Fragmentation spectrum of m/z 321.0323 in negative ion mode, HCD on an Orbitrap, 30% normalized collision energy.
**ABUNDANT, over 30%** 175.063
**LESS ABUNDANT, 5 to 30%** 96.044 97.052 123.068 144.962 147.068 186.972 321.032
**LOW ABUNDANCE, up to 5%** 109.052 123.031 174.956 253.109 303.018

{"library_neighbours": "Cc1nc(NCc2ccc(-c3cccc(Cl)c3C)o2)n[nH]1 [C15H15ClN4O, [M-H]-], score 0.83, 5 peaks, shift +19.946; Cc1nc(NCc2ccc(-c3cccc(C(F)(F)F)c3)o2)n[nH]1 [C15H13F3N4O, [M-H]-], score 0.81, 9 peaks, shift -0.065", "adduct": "[M-H]-", "neutral_mass": "322.0388", "candidate_formulas": "C9H8F6N2O4 (+2.3 ppm), C14H12Cl2N4O (+2.4 ppm), C20H6F4 (-3.1 ppm), C15H12F2N2S2 (-4.4 ppm); 51 CHNOPSFCl formulas within 5 ppm", "formula": "C14H12Cl2N4O", "fragments": "175.063 C8H7N4O-, 144.962 C6H3Cl2-, 97.052 C3H5N4-", "groups": "benzene ring, furan, aryl chloride", "smiles": "c1cc(-c2cc(Cl)cc(Cl)c2)oc1CNc1n[nH]c(C)n1"}
